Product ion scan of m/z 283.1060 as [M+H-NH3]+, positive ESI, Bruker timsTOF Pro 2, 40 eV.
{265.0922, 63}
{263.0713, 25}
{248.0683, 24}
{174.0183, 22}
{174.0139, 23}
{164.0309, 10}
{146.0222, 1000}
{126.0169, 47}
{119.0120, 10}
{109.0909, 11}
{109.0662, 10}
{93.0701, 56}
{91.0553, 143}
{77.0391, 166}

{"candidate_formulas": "C10H18N7O2P (-2.3 ppm), C14H16F3N3O (+2.4 ppm), C8H18FN5O6 (+3.9 ppm), C7H13F4N9 (+7.6 ppm), C11H17N5O5 (+7.7 ppm); 33 CHNOPSFCl formulas within 10 ppm", "formula": "C14H16F3N3O", "fragments": "146.0222 C6H3F3N+; 93.0701 C7H9+; 77.0391 C6H5+", "smiles": "C1(N)CC(NC(=O)c2cc(C(F)(F)F)ccn2)C12CCC2"}
